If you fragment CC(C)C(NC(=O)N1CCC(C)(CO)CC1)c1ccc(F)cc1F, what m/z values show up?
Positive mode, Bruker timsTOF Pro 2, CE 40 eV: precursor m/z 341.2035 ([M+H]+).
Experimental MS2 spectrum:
**BIG PEAKS** 127.036 [C7H5F2+],130.123 [C7H16NO+]
**MID-SIZE PEAKS** 112.113 [C7H14N+],141.052
**SMALL PEAKS** 70.065 [C4H8N+],83.085 [C6H11+],156.102 [C8H14NO2+],169.083 [C10H11F2+]
Collision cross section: 181.3
